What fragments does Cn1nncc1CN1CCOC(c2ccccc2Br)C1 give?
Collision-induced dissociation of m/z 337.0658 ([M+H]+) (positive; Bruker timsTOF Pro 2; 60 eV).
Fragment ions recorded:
strong (>30%): 130.0659 [C9H8N+], 144.0814 [C10H10N+], 168.9651 [C7H6Br+]
medium (5-30%): 90.0472 [C7H6+], 103.0548 [C8H7+], 104.0625 [C8H8+], 116.0626 [C9H8+], 117.0710 [C9H9+]
CCS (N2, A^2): 171.0
